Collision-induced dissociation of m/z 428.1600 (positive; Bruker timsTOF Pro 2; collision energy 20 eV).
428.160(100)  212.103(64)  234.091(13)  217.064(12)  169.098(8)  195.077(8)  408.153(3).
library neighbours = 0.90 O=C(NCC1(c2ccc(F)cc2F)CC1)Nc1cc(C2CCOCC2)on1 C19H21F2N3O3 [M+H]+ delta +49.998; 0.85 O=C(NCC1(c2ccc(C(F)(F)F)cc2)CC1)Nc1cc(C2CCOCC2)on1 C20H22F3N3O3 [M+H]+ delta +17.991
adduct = [M+H]+
formula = C20H21F4N3O3
precursor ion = C20H22F4N3O3+
groups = urea; benzene ring; trifluoromethyl; aryl fluoride
smiles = O=C(NCC1(c2cc(F)cc(C(F)(F)F)c2)CC1)Nc1cc(C2CCOCC2)on1
